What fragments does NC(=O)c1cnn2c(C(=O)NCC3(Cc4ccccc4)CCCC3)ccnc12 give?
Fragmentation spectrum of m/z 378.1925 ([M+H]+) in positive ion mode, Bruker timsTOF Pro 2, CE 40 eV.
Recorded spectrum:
{"Mz": [146.036, 361.167, 189.042, 118.040, 91.054],
 "intensity": [1.00, 0.78, 0.07, 0.06, 0.03],
 "assignment": ["C7H4N3O+", "C21H21N4O2+", "C8H5N4O2+", "C6H4N3+", "C7H7+"]}
CCS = 189.5
